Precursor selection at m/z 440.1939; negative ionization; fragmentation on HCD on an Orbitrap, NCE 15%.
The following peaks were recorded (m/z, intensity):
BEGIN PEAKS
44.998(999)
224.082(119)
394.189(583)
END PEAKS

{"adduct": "[M+HCOO]-", "neutral_mass": "395.1957", "formula": "C21H25N5O3", "fragments": "394.189 C21H24N5O3-, 224.082 C13H10N3O-", "groups": "amide, tertiary amine, benzene ring, pyridine, morpholine, imidazole", "name": "N-[3-(MORPHOLIN-4-YL)PROPYL]-2-{2-OXO-3-PHENYL-1H,2H,3H-IMIDAZO[4,5-B]PYRIDIN-1-YL}ACETAMIDE", "smiles": "O=C(Cn1c(=O)n(-c2ccccc2)c2ncccc21)NCCCN1CCOCC1"}
